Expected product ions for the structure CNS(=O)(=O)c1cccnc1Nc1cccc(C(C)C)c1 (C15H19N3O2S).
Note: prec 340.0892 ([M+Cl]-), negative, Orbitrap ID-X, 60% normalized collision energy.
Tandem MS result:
    {211.1224, 100} <C14H15N2->
    {64.9695, 83} <HO2S->
    {93.9960, 31} <CH4NO2S->
    {209.1068, 30}
    {224.1177, 30}
    {63.9617, 19} <O2S->
    {195.0916, 17}
    {225.1255, 17}
    {134.0963, 16} <C9H12N->
    {108.0321, 16}
    {193.0753, 8}
